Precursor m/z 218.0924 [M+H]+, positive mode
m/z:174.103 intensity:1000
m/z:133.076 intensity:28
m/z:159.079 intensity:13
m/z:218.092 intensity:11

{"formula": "C11H11N3O2", "smiles": "Cc1cc(C(=O)O)c(C)n1-c1ncccn1", "name": "2,5-dimethyl-1-(pyrimidin-2-yl)-1H-pyrrole-3-carboxylic acid", "instrument": "Orbitrap ID-X", "collision_energy": "20% (normalized)"}
